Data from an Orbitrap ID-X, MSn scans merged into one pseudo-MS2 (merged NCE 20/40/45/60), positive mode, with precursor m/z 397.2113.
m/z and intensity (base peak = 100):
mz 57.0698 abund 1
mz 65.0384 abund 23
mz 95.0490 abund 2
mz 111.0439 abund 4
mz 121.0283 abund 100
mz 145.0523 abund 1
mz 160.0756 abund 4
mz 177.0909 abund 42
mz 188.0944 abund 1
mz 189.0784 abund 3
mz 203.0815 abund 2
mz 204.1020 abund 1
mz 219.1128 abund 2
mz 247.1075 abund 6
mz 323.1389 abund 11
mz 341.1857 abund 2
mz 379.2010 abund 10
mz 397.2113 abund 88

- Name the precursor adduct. [M+H]+
- MONOISOTOPIC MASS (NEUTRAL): 396.2049
- Precursor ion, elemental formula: C23H29N2O4+
- Note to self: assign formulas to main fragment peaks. 379.2010 C23H27N2O3+, 323.1389 C19H19N2O3+, 247.1075 C13H15N2O3+, 177.0909 C11H13O2+, 160.0756 C10H10NO+, 121.0283 C7H5O2+, 65.0384 C5H5+
- State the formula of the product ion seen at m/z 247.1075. C13H15N2O3+
- NEUTRAL_LOSSES: H2O (water) to 379.2010
- MolecularFormula: C23H28N2O4
- What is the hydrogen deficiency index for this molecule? 11
- Which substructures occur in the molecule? amide, lactam, methoxy, benzene ring
- Please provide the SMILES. CCCCOc1ccc(C(=O)Nc2ccc(OC)c(N3CCCCC3=O)c2)cc1
